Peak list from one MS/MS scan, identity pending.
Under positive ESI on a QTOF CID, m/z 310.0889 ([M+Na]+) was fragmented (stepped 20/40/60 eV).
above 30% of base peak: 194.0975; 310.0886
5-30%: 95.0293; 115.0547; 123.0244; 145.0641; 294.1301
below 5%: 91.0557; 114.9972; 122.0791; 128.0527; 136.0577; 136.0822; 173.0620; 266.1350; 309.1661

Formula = C13H18FNO3S
Groups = amide, benzene ring, aryl fluoride
Smiles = CCS(=O)(=O)CC(C)N(C)C(=O)c1cccc(F)c1
